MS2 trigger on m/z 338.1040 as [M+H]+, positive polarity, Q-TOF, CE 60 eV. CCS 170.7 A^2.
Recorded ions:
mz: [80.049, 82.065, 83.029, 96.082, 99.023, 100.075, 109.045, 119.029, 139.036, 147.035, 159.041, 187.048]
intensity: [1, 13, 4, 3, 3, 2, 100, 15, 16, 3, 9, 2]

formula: C14H18F3NO3S
smiles: CC1CN(S(=O)(=O)c2ccc(CC(F)(F)F)cc2)CCC1O
